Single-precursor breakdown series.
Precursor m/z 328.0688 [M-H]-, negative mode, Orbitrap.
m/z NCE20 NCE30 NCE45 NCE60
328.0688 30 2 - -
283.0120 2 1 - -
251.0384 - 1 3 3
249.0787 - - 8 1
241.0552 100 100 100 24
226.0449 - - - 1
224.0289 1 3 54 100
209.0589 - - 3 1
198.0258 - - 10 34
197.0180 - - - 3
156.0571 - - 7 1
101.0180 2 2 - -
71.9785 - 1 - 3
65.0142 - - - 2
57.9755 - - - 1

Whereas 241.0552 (C12H9N4S-) is the most intense fragment under gentle conditions, 224.0289 (C12H6N3S-) prevails under harsh ones.
Fragments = 241.0552 C12H9N4S-, 224.0289 C12H6N3S-
Formula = C15H15N5S2
Smiles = CCNC(=S)NNc1ncnc2scc(-c3ccccc3)c12
